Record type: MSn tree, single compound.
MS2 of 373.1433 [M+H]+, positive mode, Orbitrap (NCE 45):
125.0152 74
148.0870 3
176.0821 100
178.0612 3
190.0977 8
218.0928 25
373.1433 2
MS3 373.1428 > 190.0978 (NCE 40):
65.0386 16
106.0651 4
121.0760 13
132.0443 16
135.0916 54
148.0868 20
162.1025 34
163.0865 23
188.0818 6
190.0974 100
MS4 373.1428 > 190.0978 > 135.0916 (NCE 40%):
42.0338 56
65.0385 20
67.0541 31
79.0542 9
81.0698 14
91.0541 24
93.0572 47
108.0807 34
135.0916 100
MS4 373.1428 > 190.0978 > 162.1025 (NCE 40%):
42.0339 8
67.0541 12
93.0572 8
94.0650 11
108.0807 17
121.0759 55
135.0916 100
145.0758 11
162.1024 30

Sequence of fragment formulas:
C19H22ClN4O2+ -(C9H10ClNO)-> C10H12N3O+ -(C2HNO)-> C8H11N2+
C19H22ClN4O2+ -(C9H10ClNO)-> C10H12N3O+ -(CO)-> C9H12N3+
formula	C19H21ClN4O2
smiles	Cc1nc2cc(=O)[nH]n2c(C)c1CCC(=O)N(C)Cc1ccc(Cl)cc1
